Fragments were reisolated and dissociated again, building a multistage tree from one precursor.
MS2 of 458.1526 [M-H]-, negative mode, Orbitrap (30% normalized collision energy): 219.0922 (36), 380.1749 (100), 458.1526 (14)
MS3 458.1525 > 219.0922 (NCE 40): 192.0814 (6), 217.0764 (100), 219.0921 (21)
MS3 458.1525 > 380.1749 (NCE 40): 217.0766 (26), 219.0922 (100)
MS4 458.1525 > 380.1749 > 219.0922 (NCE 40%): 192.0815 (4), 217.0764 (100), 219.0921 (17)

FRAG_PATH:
C26H24N3O3S- -(C11H13NO3S)-> C15H11N2-
C26H24N3O3S- -(CH2O2S)-> C25H22N3O- -(C10H11NO)-> C15H11N2-
Question: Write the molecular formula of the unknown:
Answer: C26H25N3O3S
Question: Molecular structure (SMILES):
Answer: CCC(NC(=O)c1c(NS(C)(=O)=O)c(-c2ccccc2)nc2ccccc12)c1ccccc1
Question: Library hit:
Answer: Pavinetant
